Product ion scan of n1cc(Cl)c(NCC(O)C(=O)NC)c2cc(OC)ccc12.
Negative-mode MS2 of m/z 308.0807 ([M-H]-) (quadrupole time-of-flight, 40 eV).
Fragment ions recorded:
169.040=0.06 C10H5N2O-
182.049=0.09
185.035=0.18
192.010=1.00
199.051=0.05 C11H7N2O2-
207.034=0.12 C10H8ClN2O-
216.009=0.05
217.017=0.20 C11H6ClN2O-
